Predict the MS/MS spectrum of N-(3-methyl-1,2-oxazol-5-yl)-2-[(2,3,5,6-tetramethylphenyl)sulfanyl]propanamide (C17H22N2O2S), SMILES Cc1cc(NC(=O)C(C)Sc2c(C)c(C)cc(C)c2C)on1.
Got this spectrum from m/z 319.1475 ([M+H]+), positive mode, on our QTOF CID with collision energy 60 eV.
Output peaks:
Tall (above 30% of base peak): m/z 82.0291 [C4H4NO+], 99.0558 [C4H7N2O+], 105.0703, 119.0859 [C9H11+], 133.1013 [C10H13+], 163.0580 [C10H11S+]
Medium (5-30%): m/z 91.0544, 134.1088 [C10H14+]
CCS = 175.0
